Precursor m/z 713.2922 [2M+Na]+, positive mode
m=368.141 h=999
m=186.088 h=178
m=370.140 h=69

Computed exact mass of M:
345.1511
Suggest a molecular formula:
C18H23N3O2S
Give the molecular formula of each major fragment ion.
186.088 C10H13NNaO+
Best-matching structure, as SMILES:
CCc1cnc(C(C)NC(=O)N2CCc3ccccc3C2CO)s1
MS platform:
Bruker timsTOF Pro 2
Energy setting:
40 eV
CCS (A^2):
265.1
